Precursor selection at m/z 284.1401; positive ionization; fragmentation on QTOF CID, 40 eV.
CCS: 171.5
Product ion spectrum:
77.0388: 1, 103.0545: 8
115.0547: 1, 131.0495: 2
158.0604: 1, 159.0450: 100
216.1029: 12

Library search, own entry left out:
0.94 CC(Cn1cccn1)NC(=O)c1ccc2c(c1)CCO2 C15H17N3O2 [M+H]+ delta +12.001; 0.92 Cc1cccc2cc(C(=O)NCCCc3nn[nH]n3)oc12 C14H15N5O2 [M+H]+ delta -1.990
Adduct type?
[M+H]+
Give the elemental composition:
C16H17N3O2
PRECURSOR_FORMULA:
C16H18N3O2+
Key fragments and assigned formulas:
216.1029 C13H14NO2+, 159.0450 C10H7O2+, 103.0545 C8H7+
Identify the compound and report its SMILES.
c1ccc2c(C)c(C(=O)NC(C)Cn3ccnc3)oc2c1
